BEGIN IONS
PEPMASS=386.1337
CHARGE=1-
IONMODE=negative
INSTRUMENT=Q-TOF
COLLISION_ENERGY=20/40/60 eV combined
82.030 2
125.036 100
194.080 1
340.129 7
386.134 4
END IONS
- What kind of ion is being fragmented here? [M+HCOO]-
- Which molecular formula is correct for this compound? C16H18F3N3O2
- What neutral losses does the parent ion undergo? CH2O2 (formic acid from the adduct) to 340.129
- Which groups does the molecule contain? amide; urea; benzene ring; trifluoromethyl
- Structure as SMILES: C(N)(=O)NC1(C(=O)N(Cc2ccc(C(F)(F)F)cc2)C2CC2)CC1
